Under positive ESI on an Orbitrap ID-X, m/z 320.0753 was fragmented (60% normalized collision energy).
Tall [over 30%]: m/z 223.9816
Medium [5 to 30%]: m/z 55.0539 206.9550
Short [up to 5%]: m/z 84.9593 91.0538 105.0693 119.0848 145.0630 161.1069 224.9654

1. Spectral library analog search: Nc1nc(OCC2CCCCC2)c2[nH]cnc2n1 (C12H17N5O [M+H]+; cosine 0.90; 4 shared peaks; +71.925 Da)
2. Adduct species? [M+H]+
3. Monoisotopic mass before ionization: 319.0684
4. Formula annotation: C15H18BrN3
5. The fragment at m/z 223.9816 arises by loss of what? C7H12
6. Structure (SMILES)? Brc1ccc2ncnc(NC3CCCCCC3)c2c1
7. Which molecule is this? N-(6-bromo-4-quinazolinyl)-N-cycloheptylamine
